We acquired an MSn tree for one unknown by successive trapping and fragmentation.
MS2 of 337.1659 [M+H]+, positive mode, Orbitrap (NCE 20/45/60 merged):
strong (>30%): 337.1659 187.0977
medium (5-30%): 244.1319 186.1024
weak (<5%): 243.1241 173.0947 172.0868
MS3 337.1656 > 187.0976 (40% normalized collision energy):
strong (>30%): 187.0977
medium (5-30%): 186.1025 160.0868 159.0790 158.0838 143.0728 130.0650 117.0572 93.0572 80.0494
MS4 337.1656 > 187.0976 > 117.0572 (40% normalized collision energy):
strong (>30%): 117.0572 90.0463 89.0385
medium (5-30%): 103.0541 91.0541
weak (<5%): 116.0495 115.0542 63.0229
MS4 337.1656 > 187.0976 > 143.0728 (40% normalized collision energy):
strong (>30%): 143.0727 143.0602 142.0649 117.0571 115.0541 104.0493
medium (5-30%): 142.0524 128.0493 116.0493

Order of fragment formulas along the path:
C19H21N4O2+ -(C9H10O2)-> C10H11N4+ -(C2H4N3)-> C8H7N+
C19H21N4O2+ -(C9H10O2)-> C10H11N4+ -(H2N3)-> C10H9N+
Suggest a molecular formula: C19H20N4O2. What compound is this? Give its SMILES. CC(Oc1ccccc1)C(=O)NCc1cc(-c2ccncc2)nn1C.
